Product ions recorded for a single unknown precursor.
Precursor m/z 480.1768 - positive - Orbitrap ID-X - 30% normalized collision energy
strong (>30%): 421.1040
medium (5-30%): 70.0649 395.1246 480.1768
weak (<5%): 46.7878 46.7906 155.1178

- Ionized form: [M+H]+
- Neutral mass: 479.1700
- Determine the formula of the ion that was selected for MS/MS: C23H26ClF3N5O+
- Note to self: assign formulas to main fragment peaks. 421.1040 C20H17ClF3N4O+, 395.1246 C19H19ClF3N4+, 70.0649 C4H8N+
- Looking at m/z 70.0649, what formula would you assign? C4H8N+
- Seeing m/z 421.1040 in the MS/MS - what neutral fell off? C3H9N
- Structurally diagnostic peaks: 70.0649 = pyrrolinium (proline/pyrrolidine immonium)
- Chemical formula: C23H25ClF3N5O
- Unsaturation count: 12
- Does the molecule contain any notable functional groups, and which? aniline nitrogen; urea; benzene ring; pyrrolidine; aryl fluoride; aryl chloride
- Which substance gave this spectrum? NVS-PAK1-1
- Connectivity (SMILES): CC(C)NC(=O)N1CCC(N=C2Nc3cc(F)ccc3N(CC(F)F)c3ccc(Cl)cc32)C1
